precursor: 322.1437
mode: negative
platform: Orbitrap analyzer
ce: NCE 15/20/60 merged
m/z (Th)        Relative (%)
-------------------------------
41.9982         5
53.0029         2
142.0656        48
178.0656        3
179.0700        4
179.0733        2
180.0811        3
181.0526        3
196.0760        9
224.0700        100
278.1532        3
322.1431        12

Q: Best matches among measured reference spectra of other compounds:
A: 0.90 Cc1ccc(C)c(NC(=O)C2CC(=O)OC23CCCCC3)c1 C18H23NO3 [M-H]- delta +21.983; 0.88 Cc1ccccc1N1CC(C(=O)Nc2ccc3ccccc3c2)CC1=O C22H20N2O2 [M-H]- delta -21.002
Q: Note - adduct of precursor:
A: [M-H]-
Q: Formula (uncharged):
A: C20H21NO3
Q: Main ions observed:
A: 278.1532 C19H20NO-, 224.0700 C14H10NO2-, 196.0760 C13H10NO-, 180.0811 C13H10N-, 179.0700 C10H11O3-, 142.0656 C10H8N-, 41.9982 CNO-
Q: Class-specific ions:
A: 41.9982 = cyanate
Q: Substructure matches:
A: lactone; amide; benzene ring
Q: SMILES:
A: O=C1CC(C(=O)Nc2cccc3ccccc23)C2(CCCCC2)O1
